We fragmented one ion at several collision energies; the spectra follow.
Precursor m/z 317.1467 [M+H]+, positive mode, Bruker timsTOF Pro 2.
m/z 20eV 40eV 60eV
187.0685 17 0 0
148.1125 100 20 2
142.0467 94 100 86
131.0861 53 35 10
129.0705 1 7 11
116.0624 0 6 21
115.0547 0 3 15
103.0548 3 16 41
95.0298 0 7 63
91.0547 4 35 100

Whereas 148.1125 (C10H14N+) is the most intense fragment under gentle conditions, 91.0547 (C7H7+) prevails under harsh ones.
- Annotate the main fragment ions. 187.0685 C8H9F2N2O+; 148.1125 C10H14N+; 142.0467 C7H6F2N+; 131.0861 C10H11+; 116.0624 C9H8+; 115.0547 C9H7+; 91.0547 C7H7+
- Write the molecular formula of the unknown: C18H18F2N2O
- What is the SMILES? c1ccccc1C1(CNC(=O)CNc2cc(F)ccc2F)CC1
